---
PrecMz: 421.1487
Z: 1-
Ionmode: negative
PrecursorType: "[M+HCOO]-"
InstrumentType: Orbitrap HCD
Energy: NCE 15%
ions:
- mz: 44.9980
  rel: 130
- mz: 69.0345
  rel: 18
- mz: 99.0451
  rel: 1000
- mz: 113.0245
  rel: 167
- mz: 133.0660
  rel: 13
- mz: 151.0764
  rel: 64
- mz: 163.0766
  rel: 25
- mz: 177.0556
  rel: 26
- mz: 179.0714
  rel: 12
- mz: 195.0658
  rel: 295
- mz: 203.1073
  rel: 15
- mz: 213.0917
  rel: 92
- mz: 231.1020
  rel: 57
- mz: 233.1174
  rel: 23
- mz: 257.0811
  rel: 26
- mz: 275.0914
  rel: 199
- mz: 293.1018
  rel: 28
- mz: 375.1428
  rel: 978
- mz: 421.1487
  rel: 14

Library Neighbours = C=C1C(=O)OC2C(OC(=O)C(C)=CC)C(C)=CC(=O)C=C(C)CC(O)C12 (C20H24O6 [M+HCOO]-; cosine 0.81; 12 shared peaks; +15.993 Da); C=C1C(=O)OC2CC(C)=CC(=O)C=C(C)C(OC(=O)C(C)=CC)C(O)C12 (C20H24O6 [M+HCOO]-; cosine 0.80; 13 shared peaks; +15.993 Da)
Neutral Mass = 376.1522
Candidate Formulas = C10H26Cl2N8O3 (0.0 ppm), C17H16N10O (-1.0 ppm), C11H21ClF4N8 (-2.4 ppm), C20H24O7 (-4.5 ppm); 51 CHNOPSFCl formulas within 5 ppm
Formula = C20H24O7
Neutral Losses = CH2O2 (formic acid from the adduct) to 375.1428
Class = Lipids and lipid-like molecules > Fatty Acyls > Fatty acid esters
Smiles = C=C1C(=O)CC2OC2(C)CC2OC(=O)C(=C)C2C(O)C1OC(=O)C(C)=CC
